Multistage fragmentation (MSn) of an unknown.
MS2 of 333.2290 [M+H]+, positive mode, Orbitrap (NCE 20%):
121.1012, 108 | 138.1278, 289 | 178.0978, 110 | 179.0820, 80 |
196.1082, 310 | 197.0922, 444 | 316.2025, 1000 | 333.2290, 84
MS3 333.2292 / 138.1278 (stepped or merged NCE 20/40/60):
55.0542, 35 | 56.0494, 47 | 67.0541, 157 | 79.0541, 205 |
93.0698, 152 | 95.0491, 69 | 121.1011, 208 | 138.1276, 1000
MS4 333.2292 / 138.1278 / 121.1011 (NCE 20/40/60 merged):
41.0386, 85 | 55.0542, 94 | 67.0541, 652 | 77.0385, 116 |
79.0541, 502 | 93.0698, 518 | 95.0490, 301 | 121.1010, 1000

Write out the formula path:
C18H29N4O2+, minus C9H13N3O2 gives C9H16N+, minus H3N gives C9H13+
Formula: C18H28N4O2
Smiles: C1(N)CC2CCCC(C1)C2NC(=O)c1c(C)nc(C(C)C)[nH]c1=O
